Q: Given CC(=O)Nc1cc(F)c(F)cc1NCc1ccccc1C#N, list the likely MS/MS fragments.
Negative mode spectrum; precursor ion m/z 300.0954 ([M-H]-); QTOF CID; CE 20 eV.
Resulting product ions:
x = [300.095, 282.086, 273.085, 258.085, 184.046, 155.043, 153.027, 142.035, 116.051, 102.035]
ab = [42, 12, 8, 100, 21, 12, 10, 8, 28, 7]
annotation = ["C16H12F2N3O-", "C16H10F2N3-", "C15H11F2N2O-", "C14H10F2N3-", "C8H6F2N2O-", "C7H5F2N2-", "C7H3F2N2-", "C6H4F2N2-", "", "C7H4N-"]
CCS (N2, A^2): 166.1
